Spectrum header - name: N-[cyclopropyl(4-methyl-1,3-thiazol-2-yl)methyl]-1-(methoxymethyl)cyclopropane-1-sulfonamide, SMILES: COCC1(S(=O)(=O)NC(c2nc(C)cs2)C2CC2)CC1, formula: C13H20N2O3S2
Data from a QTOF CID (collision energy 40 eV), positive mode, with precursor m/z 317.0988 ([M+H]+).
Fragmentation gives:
# 30-100%
137.030,150.038,152.053
# 5-30%
112.022
# 0-5%
119.074
Ion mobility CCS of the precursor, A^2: 165.3
